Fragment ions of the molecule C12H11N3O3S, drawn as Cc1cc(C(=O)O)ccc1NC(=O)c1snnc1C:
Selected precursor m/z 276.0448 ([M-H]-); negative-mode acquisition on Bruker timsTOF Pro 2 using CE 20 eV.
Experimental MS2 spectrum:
1) 70.997/29
2) 132.046/35
3) 176.036/100
4) 188.072/17
5) 215.059/3
6) 248.038/4
7) 276.045/13
CCS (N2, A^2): 158.9
